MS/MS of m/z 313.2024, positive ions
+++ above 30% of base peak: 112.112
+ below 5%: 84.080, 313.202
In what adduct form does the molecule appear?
[M+H]+
Which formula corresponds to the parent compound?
C18H24N4O
What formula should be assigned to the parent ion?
C18H25N4O+
Total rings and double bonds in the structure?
9
2D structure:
CCN1CCCC1CNCc1cccc(Oc2ncccn2)c1
Give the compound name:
N-[(1-ethyl-2-pyrrolidinyl)methyl]-N-[3-(2-pyrimidinyloxy)benzyl]amine
MS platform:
Orbitrap ID-X
Collision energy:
NCE 30%
